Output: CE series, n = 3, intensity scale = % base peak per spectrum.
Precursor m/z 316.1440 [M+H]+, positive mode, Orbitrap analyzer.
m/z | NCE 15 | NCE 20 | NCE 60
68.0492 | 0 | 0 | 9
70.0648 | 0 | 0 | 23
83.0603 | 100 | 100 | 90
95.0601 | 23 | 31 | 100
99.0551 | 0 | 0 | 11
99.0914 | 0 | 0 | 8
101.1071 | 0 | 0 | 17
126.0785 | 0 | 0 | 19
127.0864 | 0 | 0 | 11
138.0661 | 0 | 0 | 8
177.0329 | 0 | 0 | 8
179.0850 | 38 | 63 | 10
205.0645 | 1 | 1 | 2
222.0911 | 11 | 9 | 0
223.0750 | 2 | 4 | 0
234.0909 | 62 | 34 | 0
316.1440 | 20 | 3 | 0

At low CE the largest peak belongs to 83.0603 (C4H7N2+); by high CE, 95.0601 (C5H7N2+) is largest.
{"fragments": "234.0909 C8H16N3O3S+, 222.0911 C7H16N3O3S+, 179.0850 C6H15N2O2S+, 127.0864 C6H11N2O+, 101.1071 C5H13N2+, 99.0551 C4H7N2O+, 95.0601 C5H7N2+, 83.0603 C4H7N2+", "formula": "C12H21N5O3S", "smiles": "Cc1[nH]ncc1CNC(=O)N1CCCN(S(C)(=O)=O)CC1"}
